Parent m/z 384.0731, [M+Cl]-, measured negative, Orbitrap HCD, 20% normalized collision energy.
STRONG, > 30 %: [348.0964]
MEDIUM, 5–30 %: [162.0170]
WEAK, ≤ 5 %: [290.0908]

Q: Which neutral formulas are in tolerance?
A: C17H14F3N3O2 (-0.3 ppm), C11H24FNO6S2 (+2.3 ppm), C12H12FN9O3 (-2.9 ppm); 46 CHNOPSFCl formulas within 5 ppm
Q: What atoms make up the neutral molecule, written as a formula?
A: C17H14F3N3O2
Q: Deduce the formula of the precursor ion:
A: C17H14ClF3N3O2-
Q: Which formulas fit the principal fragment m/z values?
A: 348.0964 C17H13F3N3O2-
Q: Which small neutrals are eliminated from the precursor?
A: ClH (hydrogen chloride) to 348.0964
Q: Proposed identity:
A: EiM08-38345
Q: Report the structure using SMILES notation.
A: Cn1ccc2c(OCC(=O)Nc3ccc(C(F)(F)F)nc3)cccc21
